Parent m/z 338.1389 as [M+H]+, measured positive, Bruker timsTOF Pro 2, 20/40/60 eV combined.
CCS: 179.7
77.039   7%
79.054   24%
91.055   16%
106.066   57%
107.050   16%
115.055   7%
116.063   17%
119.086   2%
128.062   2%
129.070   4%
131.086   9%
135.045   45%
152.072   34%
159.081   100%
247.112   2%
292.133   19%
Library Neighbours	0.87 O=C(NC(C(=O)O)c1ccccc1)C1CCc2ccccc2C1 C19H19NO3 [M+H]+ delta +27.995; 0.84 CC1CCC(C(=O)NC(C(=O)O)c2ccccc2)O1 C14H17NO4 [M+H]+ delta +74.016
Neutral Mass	337.1314
Formula	C20H19NO4
Precursor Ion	C20H20NO4+
Diagnostic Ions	91.055 = benzyl/tropylium, 77.039 = phenyl
Smiles	Cc1ccc2c(CC(=O)NC(C(=O)O)c3ccccc3)coc2c1C
